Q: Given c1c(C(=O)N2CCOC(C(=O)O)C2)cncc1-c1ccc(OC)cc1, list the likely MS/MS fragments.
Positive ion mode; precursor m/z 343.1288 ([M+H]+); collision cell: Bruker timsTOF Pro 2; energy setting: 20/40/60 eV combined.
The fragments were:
- 116.0622/2
- 141.0579/9 C10H7N+
- 143.0734/8 C10H9N+
- 144.0574/3
- 154.0658/3 C11H8N+
- 155.0732/4 C11H9N+
- 159.0812/2
- 169.0527/15 C11H7NO+
- 171.0696/8 C11H9NO+
- 184.0764/28 C12H10NO+
- 186.0909/8 C12H12NO+
- 211.0872/5 C13H11N2O+
- 212.0723/19 C13H10NO2+
- 214.0867/15 C13H12NO2+
- 241.0982/3 C14H13N2O2+
- 242.1040/2
- 244.0979/3
- 315.1346/11 C17H19N2O4+
- 343.1298/100 C18H19N2O5+
CCS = 185.3
